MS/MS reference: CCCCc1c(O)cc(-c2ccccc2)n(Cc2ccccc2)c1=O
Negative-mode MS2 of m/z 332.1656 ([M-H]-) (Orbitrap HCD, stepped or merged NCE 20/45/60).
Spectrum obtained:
- INTENSE: 332.1657
- MODERATE: 81.0705, 198.0556, 210.1287, 212.0714
- FAINT: 97.0655, 168.0813, 181.0892, 199.0640, 230.0971, 231.1053, 244.1130, 286.1605, 288.1765
